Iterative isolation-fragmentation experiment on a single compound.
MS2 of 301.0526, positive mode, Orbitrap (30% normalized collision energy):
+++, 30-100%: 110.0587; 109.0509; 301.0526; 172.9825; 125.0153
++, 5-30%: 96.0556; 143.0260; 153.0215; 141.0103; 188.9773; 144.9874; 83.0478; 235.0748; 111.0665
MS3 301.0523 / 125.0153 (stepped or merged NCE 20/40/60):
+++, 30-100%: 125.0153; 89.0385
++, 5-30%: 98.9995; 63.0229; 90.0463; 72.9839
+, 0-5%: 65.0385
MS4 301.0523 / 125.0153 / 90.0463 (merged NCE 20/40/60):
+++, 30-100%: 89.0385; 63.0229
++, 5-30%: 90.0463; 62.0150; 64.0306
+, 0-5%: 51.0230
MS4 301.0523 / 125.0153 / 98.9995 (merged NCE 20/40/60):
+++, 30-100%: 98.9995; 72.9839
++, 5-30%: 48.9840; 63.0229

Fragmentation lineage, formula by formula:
C11H14ClN4O2S+, minus C4H8N4O2S gives C7H6Cl+, minus Cl gives C7H6+
C11H14ClN4O2S+, minus C4H8N4O2S gives C7H6Cl+, minus C2H2 gives C5H4Cl+
{"adduct": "[M+H]+", "formula": "C11H13ClN4O2S", "smiles": "Cc1ccc(Cl)cc1S(=O)(=O)NCCc1ncn[nH]1"}
